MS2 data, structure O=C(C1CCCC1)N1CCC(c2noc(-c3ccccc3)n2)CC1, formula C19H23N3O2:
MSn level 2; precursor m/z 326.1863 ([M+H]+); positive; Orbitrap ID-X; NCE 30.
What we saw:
69.0697,"654" 84.0806,"45" 97.0646,"155" 112.0755,"365" 230.1288,"999" 326.1859,"67"
